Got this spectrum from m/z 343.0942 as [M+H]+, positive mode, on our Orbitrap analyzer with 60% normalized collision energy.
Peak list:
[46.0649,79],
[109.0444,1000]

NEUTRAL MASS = 342.0872
FORMULA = C15H19FN2O2S2
FRAGMENTS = 109.0444 C7H6F+, 46.0649 C2H8N+
DIAGNOSTIC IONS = 109.0444 = fluorobenzyl
SMILES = CN(C)C(CNS(=O)(=O)Cc1ccc(F)cc1)c1ccsc1
